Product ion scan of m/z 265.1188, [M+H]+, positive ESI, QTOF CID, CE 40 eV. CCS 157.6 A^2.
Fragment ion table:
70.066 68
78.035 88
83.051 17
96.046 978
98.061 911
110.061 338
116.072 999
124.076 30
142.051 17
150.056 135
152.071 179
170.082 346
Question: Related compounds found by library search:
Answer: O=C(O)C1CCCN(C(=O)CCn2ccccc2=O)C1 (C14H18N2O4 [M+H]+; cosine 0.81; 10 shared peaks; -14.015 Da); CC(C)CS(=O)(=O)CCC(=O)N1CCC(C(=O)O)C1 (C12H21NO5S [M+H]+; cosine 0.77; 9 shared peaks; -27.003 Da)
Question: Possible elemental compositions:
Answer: C13H16N2O4 (+2.0 ppm), C10H17FN2O5 (-2.4 ppm), C12H21ClO4 (-5.0 ppm), C14H17FN2S (+7.1 ppm); 17 CHNOPSFCl formulas within 10 ppm
Question: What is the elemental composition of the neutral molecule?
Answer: C13H16N2O4
Question: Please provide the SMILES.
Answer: O=C(O)C1CCN(C(=O)CCn2ccccc2=O)C1
